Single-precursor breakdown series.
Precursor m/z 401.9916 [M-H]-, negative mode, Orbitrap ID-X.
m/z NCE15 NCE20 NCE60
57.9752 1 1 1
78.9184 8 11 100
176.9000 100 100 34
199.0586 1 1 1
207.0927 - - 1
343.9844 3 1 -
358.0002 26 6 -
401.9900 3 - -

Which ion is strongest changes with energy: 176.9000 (C2BrN3S-) at the low end, 78.9184 (Br-) at the high end.
Question: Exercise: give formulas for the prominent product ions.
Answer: 358.0002 C16H13BrN3S-; 176.9000 C2BrN3S-; 78.9184 Br-
Question: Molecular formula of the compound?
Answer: C17H14BrN3O2S
Question: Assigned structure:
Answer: O=C(O)CSc1nnc(Br)n1-c1ccc(C2CC2)c2ccccc12
Question: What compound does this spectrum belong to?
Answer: Lesinurad
